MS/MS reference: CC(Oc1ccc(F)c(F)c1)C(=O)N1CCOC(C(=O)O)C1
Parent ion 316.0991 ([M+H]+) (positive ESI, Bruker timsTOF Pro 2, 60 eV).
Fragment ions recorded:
    127.036/1.00
    86.060/0.99
    113.020/0.99
    109.045/0.67
    82.029/0.14
    112.077/0.12
    83.029/0.10
    129.053/0.10
    158.083/0.06
    129.049/0.06
    99.024/0.05
    98.061/0.04
    63.023/0.04
    70.029/0.04
    91.053/0.03
    101.022/0.03
    70.064/0.03
    131.030/0.03
    68.050/0.03
CCS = 166.1
